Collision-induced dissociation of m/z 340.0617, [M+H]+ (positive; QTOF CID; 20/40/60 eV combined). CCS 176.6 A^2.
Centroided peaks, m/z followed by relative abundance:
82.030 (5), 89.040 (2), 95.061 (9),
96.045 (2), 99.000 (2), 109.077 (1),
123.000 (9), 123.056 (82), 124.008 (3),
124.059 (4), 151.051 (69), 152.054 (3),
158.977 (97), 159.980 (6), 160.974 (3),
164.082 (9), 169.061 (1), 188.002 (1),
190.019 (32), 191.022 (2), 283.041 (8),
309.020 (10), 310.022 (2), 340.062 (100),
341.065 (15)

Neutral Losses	CH5N (methylamine) to 309.020
Formula	C15H15Cl2N3O2
Smiles	Cc1nc(C(=O)N(C)Cc2cc(Cl)cc(Cl)c2)c(=O)[nH]c1C
